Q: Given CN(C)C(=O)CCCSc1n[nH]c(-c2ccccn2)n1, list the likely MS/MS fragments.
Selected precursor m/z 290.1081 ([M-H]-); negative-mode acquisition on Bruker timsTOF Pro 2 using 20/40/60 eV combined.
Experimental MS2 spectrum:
'145.0520': 0.080 (C7H5N4-); '148.0100': 0.127; '176.0159': 0.152; '177.0240': 0.994 (C7H5N4S-); '245.0505': 0.108 (C11H9N4OS-); '290.1081': 1.000 (C13H16N5OS-)
